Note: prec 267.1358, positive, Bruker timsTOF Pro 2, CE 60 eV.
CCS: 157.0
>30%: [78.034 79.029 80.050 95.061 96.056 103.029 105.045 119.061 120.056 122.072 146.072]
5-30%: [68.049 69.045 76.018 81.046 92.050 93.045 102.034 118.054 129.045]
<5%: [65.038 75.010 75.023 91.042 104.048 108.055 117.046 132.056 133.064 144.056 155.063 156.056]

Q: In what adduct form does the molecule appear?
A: [M+H]+
Q: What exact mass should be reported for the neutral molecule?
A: 266.1280
Q: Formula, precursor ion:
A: C14H15N6+
Q: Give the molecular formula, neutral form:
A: C14H14N6
Q: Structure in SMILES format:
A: N#Cc1cccnc1N1CCN(c2ncccn2)CC1
